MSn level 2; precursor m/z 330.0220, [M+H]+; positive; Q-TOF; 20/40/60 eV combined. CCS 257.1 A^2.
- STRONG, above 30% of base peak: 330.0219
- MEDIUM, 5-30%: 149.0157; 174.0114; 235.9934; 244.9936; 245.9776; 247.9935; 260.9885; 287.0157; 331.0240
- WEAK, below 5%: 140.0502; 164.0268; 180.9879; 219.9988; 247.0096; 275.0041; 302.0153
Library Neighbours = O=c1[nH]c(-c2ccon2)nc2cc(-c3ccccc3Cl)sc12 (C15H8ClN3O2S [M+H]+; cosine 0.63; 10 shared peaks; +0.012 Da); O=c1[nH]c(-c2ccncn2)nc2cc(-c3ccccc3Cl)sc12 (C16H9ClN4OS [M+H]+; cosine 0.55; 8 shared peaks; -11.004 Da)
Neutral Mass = 329.0138
Formula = C14H8ClN5OS
Smiles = O=c1[nH]c(-c2nnc[nH]2)nc2cc(-c3ccccc3Cl)sc12
Name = 6-(2-chlorophenyl)-2-(4H-1,2,4-triazol-3-yl)-3H,4H-thieno[3,2-d]pyrimidin-4-one
